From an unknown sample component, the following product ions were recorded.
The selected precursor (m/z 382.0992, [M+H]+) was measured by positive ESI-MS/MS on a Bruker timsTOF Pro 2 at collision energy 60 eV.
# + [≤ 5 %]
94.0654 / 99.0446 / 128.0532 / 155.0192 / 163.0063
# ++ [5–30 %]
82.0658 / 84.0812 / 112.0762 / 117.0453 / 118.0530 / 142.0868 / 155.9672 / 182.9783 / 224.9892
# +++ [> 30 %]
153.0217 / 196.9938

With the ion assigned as [M+H]+, the free molecule has mass 382.0992 - 1.0073 = 381.0919.
The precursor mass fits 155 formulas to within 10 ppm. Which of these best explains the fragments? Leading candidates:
C13H21FN3O5PS -1.1 ppm, 99%
C17H20ClN3O3S +1.4 ppm, 99%
C16H20N3O4PS +1.9 ppm, 99%
C12H15ClF3N7O2 -2.3 ppm, 97%
C15H19N5O3S2 -2.6 ppm, 97%
Peak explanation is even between C17H20ClN3O3S and C16H20N3O4PS. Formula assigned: C17H20ClN3O3S (+1.4 ppm, RDBE 9).
Fragment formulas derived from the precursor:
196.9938 C8H6ClN2S+, loss of C9H15NO3
182.9783 C7H4ClN2S+, loss of C10H17NO3
153.0217 C7H6ClN2+, loss of C10H15NO3S
142.0868 C7H12NO2+, loss of C10H9ClN2OS
118.0530 C7H6N2+, loss of C10H15ClNO3S
117.0453 C7H5N2+, loss of C10H16ClNO3S
112.0762 C6H10NO+, loss of C11H11ClN2O2S
84.0812 C5H10N+, loss of C12H11ClN2O3S; tetrahydropyridinium (piperidine type)
82.0658 C5H8N+, loss of C12H13ClN2O3S
Substructures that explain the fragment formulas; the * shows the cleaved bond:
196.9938 *CSc1nc2ccc(Cl)cc2[nH]1
182.9783 *Sc1nc2ccc(Cl)cc2[nH]1
153.0217 *c1nc2ccc(Cl)cc2[nH]1
142.0868 *COC(=O)C1CCN(*)CC1
Final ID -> CCOC(=O)C1CCN(C(=O)CSc2nc3ccc(Cl)cc3[nH]2)CC1 | C17H20ClN3O3S
